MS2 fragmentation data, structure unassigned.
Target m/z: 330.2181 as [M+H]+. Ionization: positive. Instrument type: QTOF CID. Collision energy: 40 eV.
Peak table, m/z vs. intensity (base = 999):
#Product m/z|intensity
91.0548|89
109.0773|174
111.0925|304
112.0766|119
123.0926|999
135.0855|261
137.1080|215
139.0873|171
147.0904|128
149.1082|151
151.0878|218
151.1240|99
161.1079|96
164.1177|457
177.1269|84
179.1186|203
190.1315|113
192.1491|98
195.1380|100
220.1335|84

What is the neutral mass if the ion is [M+H]+? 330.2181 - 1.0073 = 329.2108 Da.
Formula: C19H27N3O2, +1.5 ppm, RDBE 8 (one of 19 candidates at 10 ppm).
Product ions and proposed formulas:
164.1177 C9H14N3+, loss of C10H14O2
151.0878 C8H11N2O+, loss of C11H17NO
137.1080 C8H13N2+, loss of C11H15NO2
123.0926 C7H11N2+, loss of C12H17NO2
111.0925 C6H11N2+, loss of C13H17NO2
The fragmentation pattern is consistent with c1(OCCNC2CCOC2c2c(C)nn(C)c2C)cccc(C)c1, formula C19H27N3O2.
